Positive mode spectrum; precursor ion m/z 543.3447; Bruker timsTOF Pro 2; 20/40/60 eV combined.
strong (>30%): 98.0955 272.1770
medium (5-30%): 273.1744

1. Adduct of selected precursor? [2M+H]+
2. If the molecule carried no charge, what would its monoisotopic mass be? 271.1685
3. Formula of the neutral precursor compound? C16H21N3O
4. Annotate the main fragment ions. 272.1770 C16H22N3O+, 98.0955 C6H12N+
5. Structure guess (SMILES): CCC1(C(=O)Nc2ccc3[nH]c(C)cc3c2)CCCN1
